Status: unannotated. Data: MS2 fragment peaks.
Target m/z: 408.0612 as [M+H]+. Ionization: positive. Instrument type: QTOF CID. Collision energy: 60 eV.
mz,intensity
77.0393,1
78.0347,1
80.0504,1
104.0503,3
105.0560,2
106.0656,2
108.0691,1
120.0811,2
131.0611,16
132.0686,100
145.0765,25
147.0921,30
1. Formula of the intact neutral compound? C18H18ClN3O2S2
2. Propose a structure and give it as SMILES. c12cc(Cl)ccc1sc(C)c2S(=O)(=O)NC(c1nccc(C)n1)C1CC1
